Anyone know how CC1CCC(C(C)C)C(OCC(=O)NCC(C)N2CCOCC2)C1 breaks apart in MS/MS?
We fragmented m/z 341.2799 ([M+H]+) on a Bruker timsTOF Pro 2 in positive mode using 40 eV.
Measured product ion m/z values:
69.0699 5
83.0855 41
88.0758 3
97.1014 8
116.0711 100
128.1072 5
203.1395 10
Collision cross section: 194.2
